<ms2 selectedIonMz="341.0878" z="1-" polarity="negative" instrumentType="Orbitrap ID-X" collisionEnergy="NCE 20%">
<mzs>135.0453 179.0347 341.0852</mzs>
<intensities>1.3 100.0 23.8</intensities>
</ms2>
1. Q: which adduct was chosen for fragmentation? [M-H]-
2. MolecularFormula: C15H18O9
3. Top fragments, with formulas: 179.0347 C9H7O4-
4. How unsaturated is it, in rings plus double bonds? 7
5. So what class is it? Carbohydrates and carbohydrate conjugates
6. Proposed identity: Caffeic acid 3-glucoside
7. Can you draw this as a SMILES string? c1(OC2OC(CO)C(O)C(O)C2O)cc(C=CC(=O)O)ccc1O
